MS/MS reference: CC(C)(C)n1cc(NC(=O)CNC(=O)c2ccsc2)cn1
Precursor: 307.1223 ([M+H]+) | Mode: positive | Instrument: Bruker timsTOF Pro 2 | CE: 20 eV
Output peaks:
(84.057, 42) (110.991, 17) (140.017, 26) (140.119, 12)
(168.012, 100) (251.060, 23) (307.123, 7)
CCS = 180.5
